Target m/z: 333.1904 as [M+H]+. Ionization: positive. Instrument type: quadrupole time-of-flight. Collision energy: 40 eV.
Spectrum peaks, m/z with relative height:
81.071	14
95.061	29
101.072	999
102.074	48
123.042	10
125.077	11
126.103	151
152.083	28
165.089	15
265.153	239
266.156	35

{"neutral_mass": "332.1824", "precursor_ion": "C15H24F3N4O+", "fragments": "265.153 C12H20F3N2O+, 126.103 C6H12N3+, 101.072 C4H9N2O+", "formula": "C15H23F3N4O", "rdbe": "5", "groups": "urea, pyrazole, trifluoromethyl", "smiles": "CN(CCn1cccn1)C(=O)NC1CCCCC1CC(F)(F)F", "name": "3-methyl-3-[2-(1H-pyrazol-1-yl)ethyl]-1-[(1S,2S)-2-(2,2,2-trifluoroethyl)cyclohexyl]urea"}
